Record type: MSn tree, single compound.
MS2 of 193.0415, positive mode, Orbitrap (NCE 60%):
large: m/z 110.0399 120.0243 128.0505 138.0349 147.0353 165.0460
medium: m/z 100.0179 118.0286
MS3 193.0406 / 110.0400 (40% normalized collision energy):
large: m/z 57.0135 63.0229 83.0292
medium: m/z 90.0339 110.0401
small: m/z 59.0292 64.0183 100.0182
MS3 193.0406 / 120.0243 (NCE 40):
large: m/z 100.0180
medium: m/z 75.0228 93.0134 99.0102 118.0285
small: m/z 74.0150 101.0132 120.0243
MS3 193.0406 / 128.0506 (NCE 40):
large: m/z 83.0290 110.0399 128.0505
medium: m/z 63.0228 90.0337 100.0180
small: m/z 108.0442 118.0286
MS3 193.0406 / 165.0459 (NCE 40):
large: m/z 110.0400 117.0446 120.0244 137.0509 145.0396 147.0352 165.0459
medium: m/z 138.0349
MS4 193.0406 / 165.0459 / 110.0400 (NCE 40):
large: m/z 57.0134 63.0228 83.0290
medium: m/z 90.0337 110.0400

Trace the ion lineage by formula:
C9H6FN2O2+, minus CO gives C8H6FN2O+, minus C2HNO gives C6H5FN+
Q: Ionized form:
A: [M+H]+
Q: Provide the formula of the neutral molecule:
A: C9H5FN2O2
Q: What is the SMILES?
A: O=C(O)c1ccnc2cc(F)cnc12
Q: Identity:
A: 7-fluoro-1,5-naphthyridine-4-carboxylic acid
